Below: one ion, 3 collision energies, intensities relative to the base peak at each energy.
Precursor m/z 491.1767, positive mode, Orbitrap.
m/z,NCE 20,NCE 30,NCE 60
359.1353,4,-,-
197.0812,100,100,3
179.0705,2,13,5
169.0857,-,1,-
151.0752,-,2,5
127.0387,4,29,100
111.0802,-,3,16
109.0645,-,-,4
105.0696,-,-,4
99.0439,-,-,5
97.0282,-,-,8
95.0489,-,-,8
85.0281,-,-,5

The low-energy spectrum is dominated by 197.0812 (C10H13O4+), the high-energy spectrum by 127.0387 (C6H7O3+).
adduct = [M+H]+
fragments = 197.0812 C10H13O4+; 179.0705 C10H11O3+; 127.0387 C6H7O3+; 111.0802 C7H11O+
formula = C21H30O13
class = Organic oxygen compounds > Organooxygen compounds > Carbohydrates and carbohydrate conjugates
name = 6'-O-beta-D-Apiofuranosylsweroside
smiles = C=CC1C(OC2OC(COC3OCC(O)(CO)C3O)C(O)C(O)C2O)OC=C2C(=O)OCCC21
